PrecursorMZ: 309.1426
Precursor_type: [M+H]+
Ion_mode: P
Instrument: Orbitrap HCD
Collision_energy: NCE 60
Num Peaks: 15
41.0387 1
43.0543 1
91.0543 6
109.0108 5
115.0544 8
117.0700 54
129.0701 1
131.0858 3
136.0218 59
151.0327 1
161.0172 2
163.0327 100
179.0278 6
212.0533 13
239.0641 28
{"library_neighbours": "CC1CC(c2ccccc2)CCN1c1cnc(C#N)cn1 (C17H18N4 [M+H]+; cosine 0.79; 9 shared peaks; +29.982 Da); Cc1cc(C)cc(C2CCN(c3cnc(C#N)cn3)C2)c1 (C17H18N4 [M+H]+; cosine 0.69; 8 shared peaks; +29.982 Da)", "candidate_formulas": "C14H23F2O3P (+0.1 ppm), C19H20N2S (+2.0 ppm), C11H24N4O2S2 (+4.1 ppm); 16 CHNOPSFCl formulas within 5 ppm", "formula": "C19H20N2S", "precursor_ion": "C19H21N2S+", "fragments": "163.0327 C8H7N2S+, 136.0218 C7H6NS+, 117.0700 C9H9+", "diagnostic_ions": "91.0543 = benzyl/tropylium", "smiles": "CC(C)C1CN2C(=NC1c1ccccc1)Sc1ccccc12"}
